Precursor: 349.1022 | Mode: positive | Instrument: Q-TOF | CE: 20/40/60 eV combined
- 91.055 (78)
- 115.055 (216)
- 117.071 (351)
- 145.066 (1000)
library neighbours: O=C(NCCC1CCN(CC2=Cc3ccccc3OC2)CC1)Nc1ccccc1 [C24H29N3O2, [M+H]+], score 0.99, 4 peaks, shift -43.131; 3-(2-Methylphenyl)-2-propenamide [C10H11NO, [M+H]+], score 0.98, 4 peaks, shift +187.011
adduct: [M+H]+
formula: C17H17FN2O3S
precursor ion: C17H18FN2O3S+
rdbe: 10
smiles: CS(=O)(=O)Nc1cc(F)ccc1NC(=O)c1cccc2c1CCC2
name: N-(4-fluoro-2-methanesulfonamidophenyl)-2,3-dihydro-1H-indene-4-carboxamide
